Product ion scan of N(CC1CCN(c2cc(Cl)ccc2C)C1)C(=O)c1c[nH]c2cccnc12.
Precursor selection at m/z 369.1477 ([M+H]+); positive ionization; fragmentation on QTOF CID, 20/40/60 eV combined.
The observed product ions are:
145.040;100 = C8H5N2O+ | 369.148;99 = C20H22ClN4O+ | 208.089;19 = C12H15ClN+ | 225.116;17 = C12H18ClN2+ | 117.046;13 | 158.084;9 = C10H10N2+ | 206.074;8 = C12H13ClN+ | 176.107;5 | 154.042;4 = C8H9ClN+ | 147.057;3 | 90.034;2 = C6H4N+ | 351.137;2 = C20H20ClN4+
